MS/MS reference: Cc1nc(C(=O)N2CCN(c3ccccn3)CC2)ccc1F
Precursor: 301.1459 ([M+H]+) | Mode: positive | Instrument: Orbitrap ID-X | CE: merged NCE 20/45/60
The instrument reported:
Product m/z|int %|annotation
83.0289|4|
110.0399|11|C6H5FN+
121.0759|17|C7H9N2+
128.0504|74|
133.0646|3|
137.0508|21|C7H6FN2+
138.0348|8|C7H5FNO+
156.0453|22|
181.0771|39|C9H10FN2O+
207.0928|3|C11H12FN2O+
258.1036|4|C14H13FN3O+
283.1352|3|C16H16FN4+
301.1457|100|C16H18FN4O+
